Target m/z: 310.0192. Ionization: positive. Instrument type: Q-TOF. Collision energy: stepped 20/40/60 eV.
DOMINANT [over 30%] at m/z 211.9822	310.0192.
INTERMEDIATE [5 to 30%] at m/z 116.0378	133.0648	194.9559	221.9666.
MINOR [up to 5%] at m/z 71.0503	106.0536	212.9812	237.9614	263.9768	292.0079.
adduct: [M+H]+
formula: C12H12BrN3O2
fragments: 221.9666 C8H5BrN3+, 211.9822 C7H7BrN3+, 194.9559 C7H4BrN2+
smiles: C1CCC(C(=O)Nc2ncc3[nH]ccc3c2Br)O1
